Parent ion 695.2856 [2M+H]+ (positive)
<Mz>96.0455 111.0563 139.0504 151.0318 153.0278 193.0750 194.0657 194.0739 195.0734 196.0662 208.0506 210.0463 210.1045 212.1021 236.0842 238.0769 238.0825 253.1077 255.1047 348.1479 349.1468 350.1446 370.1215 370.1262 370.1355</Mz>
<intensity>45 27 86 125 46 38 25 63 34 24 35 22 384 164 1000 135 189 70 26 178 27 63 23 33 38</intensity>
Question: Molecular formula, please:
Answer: C18H22ClN3O2
Question: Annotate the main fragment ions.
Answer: 348.1479 C18H23ClN3O2+; 236.0842 C13H15ClNO+; 210.1045 C12H17ClN+
Question: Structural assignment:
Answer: Cc1cc(CNC(=O)N2CCC(C)(c3ccc(Cl)cc3)CC2)on1
Question: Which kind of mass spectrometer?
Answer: Bruker timsTOF Pro 2
Question: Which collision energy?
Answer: 60 eV
Question: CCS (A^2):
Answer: 254.0
